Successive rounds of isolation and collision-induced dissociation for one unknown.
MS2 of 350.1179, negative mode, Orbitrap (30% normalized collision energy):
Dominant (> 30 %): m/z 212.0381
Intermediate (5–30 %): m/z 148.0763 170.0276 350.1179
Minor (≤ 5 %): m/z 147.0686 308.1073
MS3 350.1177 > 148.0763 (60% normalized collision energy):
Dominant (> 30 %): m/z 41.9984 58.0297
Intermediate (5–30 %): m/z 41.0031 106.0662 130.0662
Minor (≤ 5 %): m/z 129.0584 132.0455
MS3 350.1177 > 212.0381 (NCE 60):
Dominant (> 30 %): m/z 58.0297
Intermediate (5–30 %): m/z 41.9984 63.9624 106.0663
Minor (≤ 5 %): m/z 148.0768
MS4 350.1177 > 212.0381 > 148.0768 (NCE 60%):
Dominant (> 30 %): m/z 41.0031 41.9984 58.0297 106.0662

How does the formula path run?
C16H20N3O4S- -(C7H10N2O3S)-> C9H10NO-
C16H20N3O4S- -(C7H10N2O)-> C9H10NO3S- -(O2S)-> C9H10NO-
So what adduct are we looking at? [M-H]-
Which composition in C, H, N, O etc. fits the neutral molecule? C16H21N3O4S
Canonical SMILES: CC(=O)Nc1cc(S(=O)(=O)N2CCN(C3CC3)C(=O)C2)ccc1C
